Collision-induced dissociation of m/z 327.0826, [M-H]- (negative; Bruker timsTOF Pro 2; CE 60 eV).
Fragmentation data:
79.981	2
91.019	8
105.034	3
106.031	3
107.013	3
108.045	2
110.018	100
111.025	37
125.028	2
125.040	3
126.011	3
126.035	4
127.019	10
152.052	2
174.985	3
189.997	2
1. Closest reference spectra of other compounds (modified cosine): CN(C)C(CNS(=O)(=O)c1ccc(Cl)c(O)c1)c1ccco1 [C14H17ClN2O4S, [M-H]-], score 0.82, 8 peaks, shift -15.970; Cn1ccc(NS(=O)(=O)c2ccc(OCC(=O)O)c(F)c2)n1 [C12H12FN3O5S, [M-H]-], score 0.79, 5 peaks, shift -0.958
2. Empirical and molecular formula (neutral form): C14H17FN2O4S
3. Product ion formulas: 110.018 C6H3FO-, 105.034 C7H5O-, 91.019 C6H3O-
4. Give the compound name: N-[1-(3,5-dimethyl-1,2-oxazol-4-yl)propan-2-yl]-3-fluoro-5-hydroxybenzene-1-sulfonamide
5. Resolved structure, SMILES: Cc1noc(C)c1CC(C)NS(=O)(=O)c1cc(O)cc(F)c1
